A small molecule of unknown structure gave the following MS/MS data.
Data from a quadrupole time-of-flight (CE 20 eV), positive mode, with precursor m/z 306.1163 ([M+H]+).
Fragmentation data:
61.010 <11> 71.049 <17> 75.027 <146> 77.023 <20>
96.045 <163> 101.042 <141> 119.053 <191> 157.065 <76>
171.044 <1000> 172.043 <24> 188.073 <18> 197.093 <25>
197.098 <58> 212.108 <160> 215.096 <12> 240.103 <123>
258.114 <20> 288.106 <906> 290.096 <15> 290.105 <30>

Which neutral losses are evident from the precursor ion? H2O (water) to 288.106
Chemical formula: C16H19NO3S
Moieties: amide, alcohol, thioether, benzene ring, furan
Give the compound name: N-[4-hydroxy-3-(methylsulfanyl)butan-2-yl]-3-phenylfuran-2-carboxamide
Please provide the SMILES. CSC(CO)C(C)NC(=O)c1occc1-c1ccccc1
